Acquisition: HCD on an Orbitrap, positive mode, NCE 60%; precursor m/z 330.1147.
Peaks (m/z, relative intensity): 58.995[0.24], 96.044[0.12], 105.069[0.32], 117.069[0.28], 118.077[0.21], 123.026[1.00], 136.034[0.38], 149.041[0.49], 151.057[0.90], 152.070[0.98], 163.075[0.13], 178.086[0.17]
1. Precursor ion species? [M+H]+
2. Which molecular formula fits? C18H19NO3S
3. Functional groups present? amide; thioether; benzene ring
4. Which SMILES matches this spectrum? Cc1ccc(SC(C)C(=O)Nc2ccc3c(c2)OCCO3)cc1
5. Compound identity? N-(2,3-dihydro-1,4-benzodioxin-6-yl)-2-[(4-methylphenyl)sulfanyl]propanamide
